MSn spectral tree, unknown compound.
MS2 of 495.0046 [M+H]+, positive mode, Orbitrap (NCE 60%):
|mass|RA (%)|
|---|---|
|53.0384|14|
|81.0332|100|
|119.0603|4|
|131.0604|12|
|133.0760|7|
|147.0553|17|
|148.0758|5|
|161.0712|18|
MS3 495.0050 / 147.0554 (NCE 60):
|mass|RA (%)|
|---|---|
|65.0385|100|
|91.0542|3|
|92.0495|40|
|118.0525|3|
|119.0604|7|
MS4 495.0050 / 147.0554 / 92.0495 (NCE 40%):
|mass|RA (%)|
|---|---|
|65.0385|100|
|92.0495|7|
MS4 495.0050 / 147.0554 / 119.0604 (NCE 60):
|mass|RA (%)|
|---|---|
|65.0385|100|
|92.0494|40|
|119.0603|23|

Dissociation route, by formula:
C20H20BrN2O4S2+, minus C12H13BrO3S2 gives C8H7N2O+, minus C2HNO gives C6H6N+
C20H20BrN2O4S2+, minus C12H13BrO3S2 gives C8H7N2O+, minus CO gives C7H7N2+
Question: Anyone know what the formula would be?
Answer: C20H19BrN2O4S2
Question: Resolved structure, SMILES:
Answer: COc1ccc(C=NNS(=O)(=O)c2ccc(Br)cc2)cc1CSCc1ccco1
